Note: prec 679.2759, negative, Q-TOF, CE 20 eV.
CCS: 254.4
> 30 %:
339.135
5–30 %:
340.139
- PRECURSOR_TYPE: [2M-H]-
- State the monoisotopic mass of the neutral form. 340.1423
- Candidate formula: C19H20N2O4
- Peak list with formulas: 339.135 C19H19N2O4-
